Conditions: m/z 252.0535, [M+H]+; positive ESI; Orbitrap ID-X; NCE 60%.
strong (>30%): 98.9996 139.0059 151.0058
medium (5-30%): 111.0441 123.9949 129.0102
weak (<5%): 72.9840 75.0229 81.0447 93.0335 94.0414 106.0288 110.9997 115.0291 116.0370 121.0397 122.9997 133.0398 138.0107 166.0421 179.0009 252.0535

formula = C11H10ClN3O2
smiles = CCc1nc(C(=O)O)nn1-c1ccccc1Cl
